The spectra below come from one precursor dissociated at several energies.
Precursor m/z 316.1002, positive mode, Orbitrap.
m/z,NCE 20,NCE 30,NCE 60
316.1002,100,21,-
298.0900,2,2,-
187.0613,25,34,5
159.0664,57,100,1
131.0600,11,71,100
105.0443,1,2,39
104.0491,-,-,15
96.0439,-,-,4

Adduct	[M+H]+
Fragments	187.0613 C9H7N4O+; 159.0664 C8H7N4+
Formula	C15H11F2N5O
Smiles	O=C(Cc1nc(-c2ccccn2)n[nH]1)Nc1cc(F)ccc1F
Name	N-(2,5-DIFLUOROPHENYL)-2-[3-(PYRIDIN-2-YL)-1H-1,2,4-TRIAZOL-5-YL]ACETAMIDE
